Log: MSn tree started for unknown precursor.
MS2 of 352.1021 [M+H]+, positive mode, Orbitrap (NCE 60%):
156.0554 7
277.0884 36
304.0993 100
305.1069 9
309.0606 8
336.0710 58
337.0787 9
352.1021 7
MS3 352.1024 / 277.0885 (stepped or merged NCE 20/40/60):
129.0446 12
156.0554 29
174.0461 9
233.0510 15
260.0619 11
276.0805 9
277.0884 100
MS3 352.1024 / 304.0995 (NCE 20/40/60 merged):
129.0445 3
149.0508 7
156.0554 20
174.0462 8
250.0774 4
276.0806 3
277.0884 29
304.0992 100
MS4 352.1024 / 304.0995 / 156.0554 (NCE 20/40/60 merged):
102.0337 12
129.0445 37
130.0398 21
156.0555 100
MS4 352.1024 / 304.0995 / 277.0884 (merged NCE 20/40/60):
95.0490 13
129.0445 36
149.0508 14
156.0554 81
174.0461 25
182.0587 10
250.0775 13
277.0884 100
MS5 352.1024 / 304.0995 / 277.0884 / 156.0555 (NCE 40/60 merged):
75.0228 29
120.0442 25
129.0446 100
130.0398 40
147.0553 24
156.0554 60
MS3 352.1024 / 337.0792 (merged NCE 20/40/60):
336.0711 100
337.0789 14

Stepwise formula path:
C18H15FN5S+, minus CH4S gives C17H11FN5+, minus CHN gives C16H10FN4+
C18H15FN5S+, minus CH3 gives C17H12FN5S+
Determine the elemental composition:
C18H14FN5S
Canonical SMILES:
c12c(Nc3ccc(F)cc3)ncnc1n(-c1ccccc1)nc2SC
